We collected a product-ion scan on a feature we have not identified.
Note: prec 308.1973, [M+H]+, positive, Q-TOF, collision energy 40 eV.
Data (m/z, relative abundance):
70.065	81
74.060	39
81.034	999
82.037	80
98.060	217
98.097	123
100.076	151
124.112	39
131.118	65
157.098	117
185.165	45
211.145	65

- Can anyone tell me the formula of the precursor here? C16H26N3O3+
- MS2 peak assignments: 100.076 C5H10NO+; 98.060 C5H8NO+; 81.034 C5H5O+
- Give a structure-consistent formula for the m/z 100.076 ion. C5H10NO+
- Are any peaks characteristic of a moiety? 100.076 = methylene-morpholinium
- Neutral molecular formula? C16H25N3O3
- Top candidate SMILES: CN(CC1CC1)CC1CN(C(=O)NCc2ccco2)CCO1
